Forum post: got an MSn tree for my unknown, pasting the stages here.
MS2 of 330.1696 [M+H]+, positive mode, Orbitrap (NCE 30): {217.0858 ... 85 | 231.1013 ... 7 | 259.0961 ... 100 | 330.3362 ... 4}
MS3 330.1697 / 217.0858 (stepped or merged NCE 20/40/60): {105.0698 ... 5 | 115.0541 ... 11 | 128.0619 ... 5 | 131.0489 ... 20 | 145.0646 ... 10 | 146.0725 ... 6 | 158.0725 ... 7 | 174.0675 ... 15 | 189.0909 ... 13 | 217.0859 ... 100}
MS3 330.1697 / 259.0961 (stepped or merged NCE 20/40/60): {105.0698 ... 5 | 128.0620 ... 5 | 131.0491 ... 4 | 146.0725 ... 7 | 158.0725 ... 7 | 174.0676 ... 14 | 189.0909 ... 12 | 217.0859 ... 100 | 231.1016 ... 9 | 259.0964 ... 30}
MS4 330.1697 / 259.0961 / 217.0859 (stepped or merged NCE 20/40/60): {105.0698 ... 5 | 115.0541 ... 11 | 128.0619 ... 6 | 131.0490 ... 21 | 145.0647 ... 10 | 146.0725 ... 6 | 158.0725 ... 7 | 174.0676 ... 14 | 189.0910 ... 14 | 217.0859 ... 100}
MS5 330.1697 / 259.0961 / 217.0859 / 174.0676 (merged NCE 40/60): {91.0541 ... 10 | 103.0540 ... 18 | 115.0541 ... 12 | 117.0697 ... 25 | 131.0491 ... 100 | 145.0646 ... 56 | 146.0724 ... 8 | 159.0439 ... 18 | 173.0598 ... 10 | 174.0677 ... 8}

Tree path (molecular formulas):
C19H24NO4+, minus C6H11NO gives C13H13O3+
C19H24NO4+, minus C4H9N gives C15H15O4+, minus C2H2O gives C13H13O3+, minus C2H3O gives C11H10O2+
FORMULA: C19H23NO4
SMILES: COc1ccc2c(C)c(CCC(=O)N3CCCC3)c(=O)oc2c1C
NAME: EiM17-00338
